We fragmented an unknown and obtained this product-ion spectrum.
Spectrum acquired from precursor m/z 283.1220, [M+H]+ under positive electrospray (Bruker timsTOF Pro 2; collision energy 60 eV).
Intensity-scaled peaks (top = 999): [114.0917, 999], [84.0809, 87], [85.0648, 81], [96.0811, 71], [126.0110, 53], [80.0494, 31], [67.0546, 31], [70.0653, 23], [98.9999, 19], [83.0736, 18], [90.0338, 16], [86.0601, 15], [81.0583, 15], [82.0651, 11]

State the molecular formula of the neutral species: C14H19ClN2O2
What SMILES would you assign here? O=C(CCN1CCCC1CO)Nc1ccccc1Cl
Compound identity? N-(2-chlorophenyl)-3-[(2S)-2-(hydroxymethyl)pyrrolidin-1-yl]propanamide
